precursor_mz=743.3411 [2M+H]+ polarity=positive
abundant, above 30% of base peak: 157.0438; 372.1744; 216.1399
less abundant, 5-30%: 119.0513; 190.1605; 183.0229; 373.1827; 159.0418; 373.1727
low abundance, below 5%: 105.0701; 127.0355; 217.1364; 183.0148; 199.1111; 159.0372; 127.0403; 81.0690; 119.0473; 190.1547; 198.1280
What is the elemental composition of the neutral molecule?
C20H25N3O2S
Calculated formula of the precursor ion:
C40H51N6O4S2+
Top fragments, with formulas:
216.1399 C14H18NO+; 190.1605 C13H20N+; 157.0438 C6H9N2OS+; 105.0701 C8H9+
Candidate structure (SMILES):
Cc1cccc(C2CCCCCN2C(=O)Nc2nc3c(s2)COCC3)c1
Known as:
2-(3-methylphenyl)-N-{4H,6H,7H-pyrano[4,3-d][1,3]thiazol-2-yl}azepane-1-carboxamide
Which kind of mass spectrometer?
Bruker timsTOF Pro 2
Collision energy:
60 eV
Collision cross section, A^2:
264.2
